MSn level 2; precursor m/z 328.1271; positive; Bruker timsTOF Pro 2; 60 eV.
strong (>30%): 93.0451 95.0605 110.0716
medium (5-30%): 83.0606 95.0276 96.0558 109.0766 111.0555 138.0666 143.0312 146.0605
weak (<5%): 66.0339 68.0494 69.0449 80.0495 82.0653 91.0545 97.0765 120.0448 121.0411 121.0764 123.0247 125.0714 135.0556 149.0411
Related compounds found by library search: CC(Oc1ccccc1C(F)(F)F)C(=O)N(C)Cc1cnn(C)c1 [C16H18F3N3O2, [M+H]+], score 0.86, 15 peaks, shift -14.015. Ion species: [M+H]+. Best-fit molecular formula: C15H16F3N3O2. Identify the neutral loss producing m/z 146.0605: C6H9F3N2O. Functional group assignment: amide, benzene ring, pyrazole, trifluoromethyl. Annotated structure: Cc1n[nH]cc1CNC(=O)C(C)Oc1ccccc1C(F)(F)F.
